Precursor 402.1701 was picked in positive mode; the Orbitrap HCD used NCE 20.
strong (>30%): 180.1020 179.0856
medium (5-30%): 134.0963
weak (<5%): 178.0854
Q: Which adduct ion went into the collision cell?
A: [M+H]+
Q: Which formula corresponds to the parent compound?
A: C25H23NO4
Q: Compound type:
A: Carboxylic acids and derivatives / Amino acids, peptides, and analogues
Q: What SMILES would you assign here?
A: CN(C(=O)OCC1c2ccccc2-c2ccccc21)C(Cc1ccccc1)C(=O)O
